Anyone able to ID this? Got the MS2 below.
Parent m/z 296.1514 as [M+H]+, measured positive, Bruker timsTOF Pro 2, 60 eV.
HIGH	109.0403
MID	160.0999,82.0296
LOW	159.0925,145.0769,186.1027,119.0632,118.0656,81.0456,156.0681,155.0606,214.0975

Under [M+H]+, neutral M equals 296.1514 - 1.0073 = 295.1441 Da.
20 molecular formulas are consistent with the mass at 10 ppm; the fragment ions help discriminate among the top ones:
C13H18FN5O2 -1.1 ppm, 96%
C16H17N5O +2.8 ppm, 97%
C14H22N3O2P -2.8 ppm, 96%
C15H22ClN3O -3.4 ppm, 94%
Tied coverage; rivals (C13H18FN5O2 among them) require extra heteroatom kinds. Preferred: C16H17N5O, +2.8 ppm, RDBE 11.
With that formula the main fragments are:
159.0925 C10H11N2+, loss of C6H7N3O
109.0403 C5H5N2O+, loss of C11H13N3
Suggested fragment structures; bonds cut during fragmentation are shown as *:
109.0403 *C(=O)c1cnn(C)c1
Conclusion: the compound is Cc1[nH]c(-c2cccc(NC(=O)c3cnn(C)c3)c2)nc1C, formula C16H17N5O.
